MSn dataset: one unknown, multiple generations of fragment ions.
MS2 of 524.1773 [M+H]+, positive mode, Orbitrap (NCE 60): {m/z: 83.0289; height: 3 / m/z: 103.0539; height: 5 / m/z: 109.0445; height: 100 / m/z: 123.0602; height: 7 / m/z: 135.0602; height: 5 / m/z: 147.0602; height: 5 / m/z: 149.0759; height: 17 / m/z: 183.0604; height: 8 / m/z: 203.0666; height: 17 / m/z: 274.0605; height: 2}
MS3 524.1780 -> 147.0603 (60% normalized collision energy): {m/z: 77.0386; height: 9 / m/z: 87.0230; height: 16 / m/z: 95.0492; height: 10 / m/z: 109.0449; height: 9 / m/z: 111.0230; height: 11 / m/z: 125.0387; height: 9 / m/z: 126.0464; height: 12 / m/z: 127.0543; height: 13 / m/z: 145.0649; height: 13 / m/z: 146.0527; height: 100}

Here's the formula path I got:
C28H28ClF5NO+ -(C18H20ClF4NO)-> C10H8F+
{"formula": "C28H27ClF5NO", "smiles": "OC1(c2ccc(Cl)c(C(F)(F)F)c2)CCN(CCCC(c2ccc(F)cc2)c2ccc(F)cc2)CC1", "name": "Penfluridol"}
